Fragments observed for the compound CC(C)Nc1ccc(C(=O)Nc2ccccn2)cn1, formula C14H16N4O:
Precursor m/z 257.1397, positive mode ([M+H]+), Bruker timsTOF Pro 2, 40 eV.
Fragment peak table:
m/z (Th)	RA	assignment
198.0678	3	C11H8N3O+
163.0876	50	C9H11N2O+
121.0404	100	C6H5N2O+
95.0610	5	C5H7N2+
93.0455	21	C5H5N2+
78.0344	4	C5H4N+
CCS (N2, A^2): 163.9
